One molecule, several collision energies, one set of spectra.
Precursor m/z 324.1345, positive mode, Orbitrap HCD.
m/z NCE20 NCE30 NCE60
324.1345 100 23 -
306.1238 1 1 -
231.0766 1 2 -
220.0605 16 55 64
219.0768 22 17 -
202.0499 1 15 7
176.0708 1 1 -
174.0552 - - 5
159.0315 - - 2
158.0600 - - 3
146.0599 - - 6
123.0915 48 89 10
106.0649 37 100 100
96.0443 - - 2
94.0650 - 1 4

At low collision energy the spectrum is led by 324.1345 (C18H18N3O3+); at high energy, 106.0649 (C7H8N+) takes over.
- What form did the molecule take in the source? [M+H]+
- Top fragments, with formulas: 219.0768 C11H11N2O3+; 202.0499 C11H8NO3+; 123.0915 C7H11N2+; 106.0649 C7H8N+
- Proposed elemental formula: C18H17N3O3
- Structure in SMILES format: COc1ccc2c(=O)c(C(=O)NCCc3ccccn3)c[nH]c2c1
